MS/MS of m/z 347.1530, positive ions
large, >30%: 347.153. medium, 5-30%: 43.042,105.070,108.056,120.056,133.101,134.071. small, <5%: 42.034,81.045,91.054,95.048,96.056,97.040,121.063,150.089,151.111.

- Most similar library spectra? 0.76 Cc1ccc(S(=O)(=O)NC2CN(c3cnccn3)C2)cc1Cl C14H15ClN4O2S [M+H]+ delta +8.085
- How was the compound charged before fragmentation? [M+H]+
- Molecular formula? C17H22N4O2S
- Assign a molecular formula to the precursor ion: C17H23N4O2S+
- Substructure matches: sulfonamide; benzene ring
- Putative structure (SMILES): Cc1cc(C)c(C)c(S(=O)(=O)NC2CN(c3cnccn3)C2)c1C
- Compound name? 2,3,5,6-tetramethyl-N-[1-(pyrazin-2-yl)azetidin-3-yl]benzene-1-sulfonamide
- Instrument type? Orbitrap ID-X
- CE: NCE 15/20/45/60 merged
